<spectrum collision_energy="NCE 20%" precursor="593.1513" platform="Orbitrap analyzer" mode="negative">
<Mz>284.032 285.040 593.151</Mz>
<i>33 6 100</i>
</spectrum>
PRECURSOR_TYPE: [M-H]-
Formula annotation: C27H30O15
Which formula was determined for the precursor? C27H29O15-
Natural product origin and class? Shikimates and Phenylpropanoids / Flavonoids / Flavonols
Deduced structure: CC1OC(OC2C(Oc3c(-c4ccc(O)cc4)oc4cc(O)cc(O)c4c3=O)OC(CO)C(O)C2O)C(O)C(O)C1O
Identify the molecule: Kaempferol-3-glucorhamnoside
Natural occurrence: Ginkgo biloba, Clitoria ternatea, Allium ursinum, among others
